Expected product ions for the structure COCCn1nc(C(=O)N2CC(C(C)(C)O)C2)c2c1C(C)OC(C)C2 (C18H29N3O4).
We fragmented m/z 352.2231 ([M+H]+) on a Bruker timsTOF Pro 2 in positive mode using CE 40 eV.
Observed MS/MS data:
- 135.0563 [85] C7H7N2O+
- 179.0824 [83] C9H11N2O2+
- 193.0980 [201] C10H13N2O2+
- 237.1243 [1000] C12H17N2O3+
